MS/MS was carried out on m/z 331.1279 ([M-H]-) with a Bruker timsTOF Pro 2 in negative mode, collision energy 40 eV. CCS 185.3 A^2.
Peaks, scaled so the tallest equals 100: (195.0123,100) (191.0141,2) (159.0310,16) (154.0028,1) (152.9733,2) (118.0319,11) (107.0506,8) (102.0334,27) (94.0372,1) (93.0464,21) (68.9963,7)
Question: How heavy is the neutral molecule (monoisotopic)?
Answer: 332.1348
Question: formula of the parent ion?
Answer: C15H18F3N2O3-
Question: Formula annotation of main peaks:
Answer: 159.0310 C7H4F3N-; 107.0506 C7H7O-; 93.0464 C5H5N2-; 68.9963 CF3-
Question: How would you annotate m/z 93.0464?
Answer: C5H5N2-
Question: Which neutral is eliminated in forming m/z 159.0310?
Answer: C8H14NO3
Question: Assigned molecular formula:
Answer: C15H19F3N2O3
Question: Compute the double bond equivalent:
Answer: 6
Question: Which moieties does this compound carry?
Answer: alcohol; methoxy; urea; benzene ring; pyrrolidine; trifluoromethyl
Question: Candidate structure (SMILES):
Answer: COc1ccc(C(NC(=O)N2CCCC2CO)C(F)(F)F)cc1
